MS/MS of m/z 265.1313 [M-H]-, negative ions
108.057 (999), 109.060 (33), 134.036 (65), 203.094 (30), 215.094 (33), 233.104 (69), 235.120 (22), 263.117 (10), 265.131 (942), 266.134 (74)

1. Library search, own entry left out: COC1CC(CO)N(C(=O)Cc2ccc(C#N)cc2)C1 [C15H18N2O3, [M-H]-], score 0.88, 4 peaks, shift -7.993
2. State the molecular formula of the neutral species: C12H18N4O3
3. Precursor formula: C12H17N4O3-
4. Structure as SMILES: C1(CO)CC(OC)CN1C(=O)Nc1ccnnc1C
5. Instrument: Bruker timsTOF Pro 2
6. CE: 20 eV
7. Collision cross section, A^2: 163.1
